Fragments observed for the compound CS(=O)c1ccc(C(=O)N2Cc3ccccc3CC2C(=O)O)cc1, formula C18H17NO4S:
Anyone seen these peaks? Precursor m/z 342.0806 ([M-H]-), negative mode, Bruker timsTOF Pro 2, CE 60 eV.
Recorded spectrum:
strong (>30%): 123.999
medium (5-30%): 250.087 118.030 92.026
weak (<5%): 248.073 128.050
